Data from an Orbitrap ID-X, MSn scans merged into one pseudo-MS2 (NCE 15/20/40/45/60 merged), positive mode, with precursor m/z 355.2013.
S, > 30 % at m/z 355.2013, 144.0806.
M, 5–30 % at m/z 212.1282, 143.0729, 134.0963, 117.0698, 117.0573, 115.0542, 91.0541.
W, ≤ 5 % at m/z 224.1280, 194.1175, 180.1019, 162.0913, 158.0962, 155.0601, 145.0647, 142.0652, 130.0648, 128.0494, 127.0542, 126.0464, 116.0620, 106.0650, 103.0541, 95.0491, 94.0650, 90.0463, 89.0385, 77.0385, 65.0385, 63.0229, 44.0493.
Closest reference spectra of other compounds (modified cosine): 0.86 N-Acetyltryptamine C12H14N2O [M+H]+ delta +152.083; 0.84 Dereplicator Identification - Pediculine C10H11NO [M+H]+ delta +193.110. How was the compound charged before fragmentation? [M+H]+. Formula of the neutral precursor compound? C21H26N2O3. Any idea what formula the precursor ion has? C21H27N2O3+. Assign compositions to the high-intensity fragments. 144.0806 C10H10N+, 117.0698 C9H9+, 115.0542 C9H7+. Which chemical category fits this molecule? Alkaloids and derivatives / Yohimbine alkaloids. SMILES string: COC(=O)C1C(O)CCC2CN3CCc4c([nH]c5ccccc45)C3CC21. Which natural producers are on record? Catharanthus roseus, Rauvolfia serpentina, Uncaria callophylla, among others.
